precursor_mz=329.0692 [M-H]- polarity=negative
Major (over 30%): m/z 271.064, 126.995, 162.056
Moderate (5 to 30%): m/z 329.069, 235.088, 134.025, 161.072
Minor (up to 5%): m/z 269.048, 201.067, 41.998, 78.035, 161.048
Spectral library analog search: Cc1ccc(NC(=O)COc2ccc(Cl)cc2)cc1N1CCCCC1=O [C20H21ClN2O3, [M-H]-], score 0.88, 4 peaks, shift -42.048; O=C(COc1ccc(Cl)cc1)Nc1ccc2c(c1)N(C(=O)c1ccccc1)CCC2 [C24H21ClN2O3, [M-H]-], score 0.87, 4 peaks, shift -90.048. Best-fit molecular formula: C17H15ClN2O3. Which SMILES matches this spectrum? C1(=O)CCc2cc(NC(=O)COc3ccc(Cl)cc3)ccc2N1. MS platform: Orbitrap ID-X, MSn scans merged into one pseudo-MS2. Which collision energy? merged NCE 20/30/40/60.
